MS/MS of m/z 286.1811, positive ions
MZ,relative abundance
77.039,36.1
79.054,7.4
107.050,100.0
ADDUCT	[M+H-H2O]+
NEUTRAL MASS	303.1834
CANDIDATE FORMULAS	C15H26FNO4 (-0.7 ppm), C18H25NO3 (+3.1 ppm), C13H26ClN5O (+5.9 ppm), C11H22FN7O2 (+8.2 ppm), C13H23F2N5O (-8.8 ppm); 12 CHNOPSFCl formulas within 10 ppm
FORMULA	C18H25NO3
FRAGMENTS	107.050 C7H7O+; 79.054 C6H7+; 77.039 C6H5+
SMILES	CC(O)(C(=O)NCc1ccc(OC2CCCC2)cc1)C1CC1
INSTRUMENT	Bruker timsTOF Pro 2
COLLISION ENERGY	60 eV
CCS	180.7
